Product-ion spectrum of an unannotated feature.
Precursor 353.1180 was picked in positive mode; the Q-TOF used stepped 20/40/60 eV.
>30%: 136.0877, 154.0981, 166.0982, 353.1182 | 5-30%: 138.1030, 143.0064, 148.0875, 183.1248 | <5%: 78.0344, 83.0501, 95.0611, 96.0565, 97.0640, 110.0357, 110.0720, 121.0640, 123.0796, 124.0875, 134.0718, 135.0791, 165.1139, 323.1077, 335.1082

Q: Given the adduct [M+H]+, what is the neutral mass? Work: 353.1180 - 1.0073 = 352.1107 Da.
Mass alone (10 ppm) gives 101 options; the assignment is C16H18ClFN4O2, error +1.4 ppm, RDBE 9.
Taking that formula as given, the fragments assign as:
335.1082 C16H17ClFN4O+, loss of water (H2O)
143.0064 C7H5ClF+, loss of C9H14N4O2
138.1030 C7H12N3+, loss of C9H7ClFNO2
Parts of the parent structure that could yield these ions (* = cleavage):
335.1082 *CCC(CNC(=O)Cc1ccc(F)cc1Cl)C(*)c1nnc(C)[nH]1
143.0064 *Cc1ccc(F)cc1Cl
Assigned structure Cc1nnc(C2OCCC2CNC(=O)Cc2ccc(F)cc2Cl)[nH]1; molecular formula C16H18ClFN4O2.
